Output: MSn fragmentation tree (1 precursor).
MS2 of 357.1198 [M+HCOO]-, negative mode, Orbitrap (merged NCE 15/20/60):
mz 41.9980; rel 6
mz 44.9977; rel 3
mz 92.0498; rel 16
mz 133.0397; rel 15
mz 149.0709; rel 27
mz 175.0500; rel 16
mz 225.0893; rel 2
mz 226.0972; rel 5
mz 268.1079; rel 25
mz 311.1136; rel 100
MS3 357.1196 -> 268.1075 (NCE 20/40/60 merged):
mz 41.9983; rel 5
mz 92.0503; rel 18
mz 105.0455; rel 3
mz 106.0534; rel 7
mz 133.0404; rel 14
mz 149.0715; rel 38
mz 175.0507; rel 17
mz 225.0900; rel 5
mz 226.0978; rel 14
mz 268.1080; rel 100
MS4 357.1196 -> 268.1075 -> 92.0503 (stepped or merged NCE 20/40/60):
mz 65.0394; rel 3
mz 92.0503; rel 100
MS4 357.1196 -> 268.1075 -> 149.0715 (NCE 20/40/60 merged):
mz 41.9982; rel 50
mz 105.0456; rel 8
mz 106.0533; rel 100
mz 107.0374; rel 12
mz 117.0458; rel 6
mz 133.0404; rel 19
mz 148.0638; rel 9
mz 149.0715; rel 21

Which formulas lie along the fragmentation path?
C17H17N4O5- -(C2H3NO3)-> C15H14N3O2- -(C9H8N2O2)-> C6H6N-
C17H17N4O5- -(C2H3NO3)-> C15H14N3O2- -(C7H5NO)-> C8H9N2O-
Formula: C16H16N4O3
Smiles: CC(=O)Nc1ccc(NC(=O)c2ccc(NC(N)=O)cc2)cc1
